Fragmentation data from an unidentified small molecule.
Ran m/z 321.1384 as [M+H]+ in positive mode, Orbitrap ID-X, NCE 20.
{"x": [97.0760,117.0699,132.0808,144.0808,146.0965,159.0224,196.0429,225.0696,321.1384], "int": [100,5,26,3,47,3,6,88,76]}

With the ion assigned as [M+H]+, the free molecule has mass 321.1384 - 1.0073 = 320.1311.
Formula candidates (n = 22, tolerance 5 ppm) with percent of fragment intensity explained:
C13H14F2N8 +0.5 ppm, 100%
C15H20N4O2S +1.3 ppm, 100%
C12H21FN4O3S -2.2 ppm, 99%
C15H20N4O2S or C13H14F2N8? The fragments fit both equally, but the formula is C15H20N4O2S (+1.3 ppm, RDBE 8).
Observed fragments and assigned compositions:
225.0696 C10H13N2O2S+, loss of C5H8N2
196.0429 C9H10NO2S+, loss of C6H11N3
146.0965 C10H12N+, loss of C5H9N3O2S
132.0808 C9H10N+, loss of C6H11N3O2S
117.0699 C9H9+, loss of C6H12N4O2S
97.0760 C5H9N2+, loss of C10H12N2O2S
Suggested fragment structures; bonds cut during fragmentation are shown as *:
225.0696 *S(=O)(=O)NCC1Cc2ccccc2CN1
146.0965 *CC1Cc2ccccc2CN1
132.0808 *C1Cc2ccccc2CN1
97.0760 *c1cn(C)nc1C
Structure: Cc1nn(C)cc1S(=O)(=O)NCC1Cc2ccccc2CN1 (C15H20N4O2S).
